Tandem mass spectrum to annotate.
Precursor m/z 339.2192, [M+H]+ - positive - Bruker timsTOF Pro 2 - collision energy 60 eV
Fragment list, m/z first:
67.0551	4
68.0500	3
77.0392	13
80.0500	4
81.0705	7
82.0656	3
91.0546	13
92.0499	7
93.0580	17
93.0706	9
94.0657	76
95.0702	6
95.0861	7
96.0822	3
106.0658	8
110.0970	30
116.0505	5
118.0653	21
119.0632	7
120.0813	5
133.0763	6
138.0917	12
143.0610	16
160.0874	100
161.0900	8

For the [M+H]+ case the neutral comes to 339.2192 - 1.0073 = 338.2119 Da.
Formula: C20H26N4O, +3.7 ppm, RDBE 10 (one of 23 candidates at 10 ppm).
Fragment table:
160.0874 C9H10N3+, loss of C11H17NO
118.0653 C8H8N+, loss of C12H19N3O
110.0970 C7H12N+, loss of C13H15N3O
94.0657 C6H8N+, loss of C14H19N3O
93.0580 C6H7N+, loss of C14H20N3O
Fragmentation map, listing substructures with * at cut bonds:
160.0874 *Nc1cc(-c2ccccc2)nn1*
110.0970 *C1CC2CCC1NC2
94.0657 *CC1CCC(*)NC1
What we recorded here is N-[3-phenyl-1-(propan-2-yl)-1H-pyrazol-5-yl]-2-azabicyclo[2.2.2]octane-6-carboxamide, with formula C20H26N4O and SMILES C1NC2CCC1CC2C(=O)Nc1cc(-c2ccccc2)nn1C(C)C.
